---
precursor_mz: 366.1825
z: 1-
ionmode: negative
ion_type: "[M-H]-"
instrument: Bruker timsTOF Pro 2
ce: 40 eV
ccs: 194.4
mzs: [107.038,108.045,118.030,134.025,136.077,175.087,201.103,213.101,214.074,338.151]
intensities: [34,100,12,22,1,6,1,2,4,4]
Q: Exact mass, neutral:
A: 367.1896
Q: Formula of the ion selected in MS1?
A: C21H24N3O3-
Q: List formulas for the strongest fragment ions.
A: 134.025 C7H4NO2-; 108.045 C6H6NO-; 107.038 C6H5NO-
Q: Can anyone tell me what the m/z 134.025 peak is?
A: C7H4NO2-
Q: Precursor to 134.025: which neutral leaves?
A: C14H20N2O
Q: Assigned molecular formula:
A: C21H25N3O3
Q: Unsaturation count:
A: 11
Q: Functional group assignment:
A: amide; lactam; aniline nitrogen; benzene ring
Q: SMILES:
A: CCOc1ccccc1NC(=O)C(C)Nc1cccc(N2CCCC2=O)c1
